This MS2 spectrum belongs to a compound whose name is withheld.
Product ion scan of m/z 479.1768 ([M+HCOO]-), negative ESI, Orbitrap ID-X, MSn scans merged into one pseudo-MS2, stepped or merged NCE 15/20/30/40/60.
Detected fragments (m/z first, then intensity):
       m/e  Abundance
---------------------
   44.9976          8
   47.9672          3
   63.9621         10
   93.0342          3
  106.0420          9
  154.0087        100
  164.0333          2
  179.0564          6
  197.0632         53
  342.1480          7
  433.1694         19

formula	C21H27FN4O3S
smiles	CC(C)S(=O)(=O)c1ccc(CC(=O)NCC2CCN(c3ncc(F)cn3)CC2)cc1
